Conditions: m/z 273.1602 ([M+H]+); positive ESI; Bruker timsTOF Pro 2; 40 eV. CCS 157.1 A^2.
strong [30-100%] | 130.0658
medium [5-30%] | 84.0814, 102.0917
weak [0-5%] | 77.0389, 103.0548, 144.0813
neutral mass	272.1525
candidate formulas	C8H22ClFN6O (+0.6 ppm), C16H20N2O2 (+1.6 ppm), C11H21ClN6 (+4.8 ppm); 13 CHNOPSFCl formulas within 10 ppm
formula	C16H20N2O2
smiles	O=C(CCc1ccc2[nH]ccc2c1)N1CCCC1CO
